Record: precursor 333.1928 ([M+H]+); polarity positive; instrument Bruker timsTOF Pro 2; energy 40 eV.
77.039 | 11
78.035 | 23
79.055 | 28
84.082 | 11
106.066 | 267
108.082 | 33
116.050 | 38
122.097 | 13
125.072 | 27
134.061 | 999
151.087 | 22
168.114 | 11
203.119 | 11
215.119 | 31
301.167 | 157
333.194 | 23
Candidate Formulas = C17H24N4O3 (+2.1 ppm), C15H26F2N4S (+2.7 ppm), C16H29ClN2O3 (-3.5 ppm), C12H22F2N8O (-8.9 ppm); 24 CHNOPSFCl formulas within 10 ppm
Formula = C17H24N4O3
Fragments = 301.167 C16H21N4O2+, 134.061 C8H8NO+, 106.066 C7H8N+
Name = (3aR,7aS)-5-(3-ethylpyridine-4-carbonyl)-1-(2-methoxyethyl)-octahydro-1H-imidazo[4,5-c]pyridin-2-one
Smiles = O=C(c1ccncc1CC)N1CCC2C(C1)NC(=O)N2CCOC
